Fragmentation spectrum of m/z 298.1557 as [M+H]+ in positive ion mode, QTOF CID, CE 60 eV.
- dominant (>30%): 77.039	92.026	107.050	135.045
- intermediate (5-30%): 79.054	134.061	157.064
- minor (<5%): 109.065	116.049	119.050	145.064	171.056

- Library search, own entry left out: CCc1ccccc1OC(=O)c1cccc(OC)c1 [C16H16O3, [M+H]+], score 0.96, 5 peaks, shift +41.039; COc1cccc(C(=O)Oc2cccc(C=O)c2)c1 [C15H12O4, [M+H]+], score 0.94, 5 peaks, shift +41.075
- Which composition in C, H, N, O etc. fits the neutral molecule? C17H19N3O2
- Interpreted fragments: 171.056 C10H7N2O+, 107.050 C7H7O+, 92.026 C4H2N3+, 79.054 C6H7+, 77.039 C6H5+
- Which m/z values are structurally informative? 77.039 = phenyl
- Give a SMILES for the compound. COc1ccc(-c2nc(C#N)c(NC3CCCCC3)o2)cc1
